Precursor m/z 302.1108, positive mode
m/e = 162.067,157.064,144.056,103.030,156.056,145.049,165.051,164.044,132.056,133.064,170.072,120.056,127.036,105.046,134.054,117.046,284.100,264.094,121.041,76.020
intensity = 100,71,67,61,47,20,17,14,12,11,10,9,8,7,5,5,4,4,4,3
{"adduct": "[M+H]+", "formula": "C16H13F2N3O", "smiles": "C1C(O)CN(c2cc(C#N)ccn2)C1c1cc(F)ccc1F", "instrument": "Bruker timsTOF Pro 2", "collision_energy": "40 eV", "ccs": "168.0"}
